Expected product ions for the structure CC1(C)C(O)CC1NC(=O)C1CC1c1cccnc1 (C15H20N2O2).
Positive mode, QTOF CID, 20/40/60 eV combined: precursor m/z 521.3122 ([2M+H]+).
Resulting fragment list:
strong (>30%): 261.160
medium (5-30%): 116.107 146.059
Ion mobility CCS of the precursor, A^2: 239.8
